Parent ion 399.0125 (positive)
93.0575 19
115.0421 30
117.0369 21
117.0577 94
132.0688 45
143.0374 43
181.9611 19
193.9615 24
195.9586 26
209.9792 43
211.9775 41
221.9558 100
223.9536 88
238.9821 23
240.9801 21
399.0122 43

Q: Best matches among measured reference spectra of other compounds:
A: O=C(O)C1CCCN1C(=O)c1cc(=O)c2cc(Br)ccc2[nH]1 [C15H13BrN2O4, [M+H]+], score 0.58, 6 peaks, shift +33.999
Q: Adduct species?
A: [M+H]+
Q: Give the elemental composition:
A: C14H15BrN4O3S
Q: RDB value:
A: 9
Q: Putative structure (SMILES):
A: c1ccc(Br)cc1-n1cc(C(=O)NC2(C)CCS(=O)(=O)C2)nn1
Q: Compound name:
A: 1-(3-bromophenyl)-N-(3-methyl-1,1-dioxo-1lambda6-thiolan-3-yl)-1H-1,2,3-triazole-4-carboxamide
Q: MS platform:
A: Bruker timsTOF Pro 2
Q: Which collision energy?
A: stepped 20/40/60 eV
Q: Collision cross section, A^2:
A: 186.0
